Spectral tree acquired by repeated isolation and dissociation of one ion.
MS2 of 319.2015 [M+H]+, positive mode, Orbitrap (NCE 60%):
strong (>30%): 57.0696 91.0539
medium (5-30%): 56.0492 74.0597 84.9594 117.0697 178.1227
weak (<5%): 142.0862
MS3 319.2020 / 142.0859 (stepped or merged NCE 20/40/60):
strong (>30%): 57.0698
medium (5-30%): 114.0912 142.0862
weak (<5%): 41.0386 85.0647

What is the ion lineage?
C18H27N2O3+, minus C11H15NO gives C7H12NO2+
Formula: C18H26N2O3
Smiles: CC(C)(C)C(=O)NCC(=O)N1CCOC(Cc2ccccc2)C1
